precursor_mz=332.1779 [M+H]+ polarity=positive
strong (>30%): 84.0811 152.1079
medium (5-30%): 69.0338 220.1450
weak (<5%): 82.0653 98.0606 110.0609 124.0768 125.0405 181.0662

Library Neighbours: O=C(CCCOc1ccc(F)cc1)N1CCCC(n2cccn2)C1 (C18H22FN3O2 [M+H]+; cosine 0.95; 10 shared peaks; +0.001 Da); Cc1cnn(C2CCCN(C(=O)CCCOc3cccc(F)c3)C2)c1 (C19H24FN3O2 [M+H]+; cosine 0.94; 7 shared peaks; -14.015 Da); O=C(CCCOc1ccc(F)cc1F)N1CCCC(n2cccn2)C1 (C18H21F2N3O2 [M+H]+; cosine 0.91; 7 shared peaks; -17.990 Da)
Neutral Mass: 331.1696
Candidate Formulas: C16H27FNO3P (-1.9 ppm), C18H22FN3O2 (+3.1 ppm), C10H21N9O4 (-3.1 ppm), C11H19F2N9O (+7.7 ppm), C11H27F2N5S2 (+9.1 ppm); 36 CHNOPSFCl formulas within 10 ppm
Formula: C18H22FN3O2
Rdbe: 9
Name: 4-(3-fluorophenoxy)-1-[3-(1H-pyrazol-1-yl)piperidin-1-yl]butan-1-one
Smiles: O=C(CCCOc1cccc(F)c1)N1CCCC(n2cccn2)C1
Instrument: Bruker timsTOF Pro 2
Collision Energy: 40 eV
Ccs: 169.3
